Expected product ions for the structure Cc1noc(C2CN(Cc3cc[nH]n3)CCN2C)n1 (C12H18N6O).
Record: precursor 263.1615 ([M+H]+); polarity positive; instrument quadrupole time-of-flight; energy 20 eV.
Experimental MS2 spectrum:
-----
Ion at 98.0846, int. 0.28 <C5H10N2+>;
Ion at 179.1301, int. 1.00 <C9H15N4+>;
Ion at 263.1621, int. 0.03 <C12H19N6O+>
-----
CCS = 156.8
